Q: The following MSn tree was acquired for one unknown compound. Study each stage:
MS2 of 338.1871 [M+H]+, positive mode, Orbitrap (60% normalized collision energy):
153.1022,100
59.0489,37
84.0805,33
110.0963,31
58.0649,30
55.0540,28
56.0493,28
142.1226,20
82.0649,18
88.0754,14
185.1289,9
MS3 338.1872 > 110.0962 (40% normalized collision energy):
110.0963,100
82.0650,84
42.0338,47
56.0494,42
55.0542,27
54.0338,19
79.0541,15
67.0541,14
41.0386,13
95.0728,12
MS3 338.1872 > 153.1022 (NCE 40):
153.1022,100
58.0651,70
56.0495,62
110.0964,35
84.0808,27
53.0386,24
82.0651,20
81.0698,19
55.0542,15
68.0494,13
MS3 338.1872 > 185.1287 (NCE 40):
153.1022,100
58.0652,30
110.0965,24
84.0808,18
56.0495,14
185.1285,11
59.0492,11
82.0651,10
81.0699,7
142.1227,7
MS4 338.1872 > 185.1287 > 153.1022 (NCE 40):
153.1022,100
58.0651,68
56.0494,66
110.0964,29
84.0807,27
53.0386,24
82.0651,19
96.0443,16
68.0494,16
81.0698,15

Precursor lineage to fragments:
C17H25FN3O3+ -(C10H13FN2O3)-> C7H12N+
C17H25FN3O3+ -(C9H12FNO2)-> C8H13N2O+
C17H25FN3O3+ -(C8H8FNO)-> C9H17N2O2+ -(CH4O)-> C8H13N2O+
Question: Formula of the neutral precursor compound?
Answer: C17H24FN3O3
Question: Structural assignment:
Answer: COCCN1CCC(NC(=O)C(=O)Nc2ccc(C)cc2F)CC1
